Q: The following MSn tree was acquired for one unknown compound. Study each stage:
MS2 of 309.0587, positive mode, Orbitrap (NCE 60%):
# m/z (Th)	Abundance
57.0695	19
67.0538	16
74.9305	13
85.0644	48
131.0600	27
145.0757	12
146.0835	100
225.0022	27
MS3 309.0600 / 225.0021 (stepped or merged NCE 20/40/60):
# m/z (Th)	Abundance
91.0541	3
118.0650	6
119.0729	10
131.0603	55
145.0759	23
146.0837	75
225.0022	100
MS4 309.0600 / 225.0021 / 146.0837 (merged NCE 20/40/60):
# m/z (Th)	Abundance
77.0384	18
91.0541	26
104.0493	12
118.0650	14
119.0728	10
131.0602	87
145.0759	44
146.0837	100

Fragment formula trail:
C14H18BrN2O+, minus C5H8O gives C9H10BrN2+, minus Br gives C9H10N2+
ADDUCT: [M+H]+
FORMULA: C14H17BrN2O
SMILES: Cc1cc2c(cnn2C2CCCCO2)c(Br)c1C
